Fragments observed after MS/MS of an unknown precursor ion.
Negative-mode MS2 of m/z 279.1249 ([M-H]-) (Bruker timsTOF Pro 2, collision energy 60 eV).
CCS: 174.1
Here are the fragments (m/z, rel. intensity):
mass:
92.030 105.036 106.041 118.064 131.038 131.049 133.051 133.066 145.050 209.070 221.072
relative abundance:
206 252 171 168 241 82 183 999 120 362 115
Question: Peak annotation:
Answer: 209.070 C13H9N2O-; 133.066 C9H9O-; 133.051 C6H5N4-
Question: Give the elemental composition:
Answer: C16H16N4O
Question: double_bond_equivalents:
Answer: 11
Question: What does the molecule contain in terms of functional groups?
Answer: phenol; aniline nitrogen; nitrile; benzene ring
Question: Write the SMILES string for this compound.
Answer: Cc1cnc(N2CCc3cc(O)c(C)cc3C2)c(C#N)n1
Question: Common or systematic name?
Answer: 3-(6-hydroxy-7-methyl-1,2,3,4-tetrahydroisoquinolin-2-yl)-6-methylpyrazine-2-carbonitrile
